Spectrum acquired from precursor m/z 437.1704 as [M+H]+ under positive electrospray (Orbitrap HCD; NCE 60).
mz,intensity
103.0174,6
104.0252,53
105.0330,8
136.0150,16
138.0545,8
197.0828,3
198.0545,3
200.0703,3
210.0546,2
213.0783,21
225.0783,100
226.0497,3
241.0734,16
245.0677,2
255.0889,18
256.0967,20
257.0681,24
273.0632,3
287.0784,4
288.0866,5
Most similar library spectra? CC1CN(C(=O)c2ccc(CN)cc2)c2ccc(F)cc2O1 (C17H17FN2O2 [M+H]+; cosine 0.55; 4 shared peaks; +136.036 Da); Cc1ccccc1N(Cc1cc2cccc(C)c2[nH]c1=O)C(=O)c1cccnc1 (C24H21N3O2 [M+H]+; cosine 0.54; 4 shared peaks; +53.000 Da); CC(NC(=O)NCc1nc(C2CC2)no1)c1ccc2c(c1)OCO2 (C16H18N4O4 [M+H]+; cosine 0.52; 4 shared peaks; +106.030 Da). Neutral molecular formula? C24H24N2O6. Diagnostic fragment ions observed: 105.0330 = benzoyl. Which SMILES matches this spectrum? COc1ccc(OC)c(NC(=O)c2ccc(C(=O)Nc3cc(OC)ccc3OC)cc2)c1.
